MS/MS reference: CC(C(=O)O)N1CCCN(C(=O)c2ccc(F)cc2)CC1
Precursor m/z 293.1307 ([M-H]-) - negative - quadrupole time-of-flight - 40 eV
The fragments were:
high (30-100%) at m/z 95.0294.
mid (5-30%) at m/z 138.0363.
CCS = 181.7
